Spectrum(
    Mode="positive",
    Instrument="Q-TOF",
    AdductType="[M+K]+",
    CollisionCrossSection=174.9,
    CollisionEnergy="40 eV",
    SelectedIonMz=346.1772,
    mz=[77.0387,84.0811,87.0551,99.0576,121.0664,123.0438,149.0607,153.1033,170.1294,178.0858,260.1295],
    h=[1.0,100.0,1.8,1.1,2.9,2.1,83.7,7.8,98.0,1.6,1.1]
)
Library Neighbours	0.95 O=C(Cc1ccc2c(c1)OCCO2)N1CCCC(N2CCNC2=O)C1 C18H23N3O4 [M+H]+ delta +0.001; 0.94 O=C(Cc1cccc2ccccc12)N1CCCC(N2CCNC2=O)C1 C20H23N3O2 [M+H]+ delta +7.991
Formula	C18H29NO3
Precursor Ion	C18H29KNO3+
Fragments	149.0607 C9H9O2+, 84.0811 C5H10N+
Smiles	CCOc1cc(CNCC2CCOC2C(C)C)ccc1OC
Name	[(3-ethoxy-4-methoxyphenyl)methyl]({[(2R,3R)-2-(propan-2-yl)oxolan-3-yl]methyl})amine
